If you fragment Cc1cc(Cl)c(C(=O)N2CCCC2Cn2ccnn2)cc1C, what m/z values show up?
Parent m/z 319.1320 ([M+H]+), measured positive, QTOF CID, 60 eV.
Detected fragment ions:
       m/z norm. int.      label
================================
   77.0399         16      C6H5+
  102.0472          4      C8H6+
  103.0552         51      C8H7+
  104.0626         20      C8H8+
  139.0316         68    C8H8Cl+
  153.0473          9
  167.0272        100   C9H8ClO+
Ion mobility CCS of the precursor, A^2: 175.5
